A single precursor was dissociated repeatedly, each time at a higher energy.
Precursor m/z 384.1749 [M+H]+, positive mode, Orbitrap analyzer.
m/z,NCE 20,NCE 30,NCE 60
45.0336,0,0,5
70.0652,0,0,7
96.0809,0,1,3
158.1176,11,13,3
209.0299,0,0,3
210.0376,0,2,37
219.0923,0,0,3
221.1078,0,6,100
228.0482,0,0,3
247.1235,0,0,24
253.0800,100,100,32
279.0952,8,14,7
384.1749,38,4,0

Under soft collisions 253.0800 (C15H13N2S+) leads; under hard collisions 221.1078 (C15H13N2+) leads.
{"fragments": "279.0952 C17H15N2S+; 253.0800 C15H13N2S+; 247.1235 C17H15N2+; 221.1078 C15H13N2+; 210.0376 C13H8NS+; 158.1176 C8H16NO2+", "formula": "C21H25N3O2S", "smiles": "OCCOCCN1CCN(C2=Nc3ccccc3Sc3ccccc32)CC1", "name": "quetiapine"}
